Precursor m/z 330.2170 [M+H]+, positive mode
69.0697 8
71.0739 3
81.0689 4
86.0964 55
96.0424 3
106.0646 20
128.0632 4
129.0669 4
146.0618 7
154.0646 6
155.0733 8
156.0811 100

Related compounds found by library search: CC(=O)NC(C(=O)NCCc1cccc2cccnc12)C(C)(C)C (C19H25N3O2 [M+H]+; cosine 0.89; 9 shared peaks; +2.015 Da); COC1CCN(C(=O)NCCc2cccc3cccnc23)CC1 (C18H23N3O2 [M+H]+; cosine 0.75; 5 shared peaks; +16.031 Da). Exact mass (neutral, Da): 329.2103. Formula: C19H27N3O2. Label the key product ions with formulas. 156.0811 C11H10N+, 106.0646 C7H8N+, 86.0964 C5H12N+. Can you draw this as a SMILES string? CCC(CO)NC(=O)Cc1ccc(NC2CCCC(C#N)C2)cc1. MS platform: Bruker timsTOF Pro 2. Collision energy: 60 eV. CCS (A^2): 181.0.
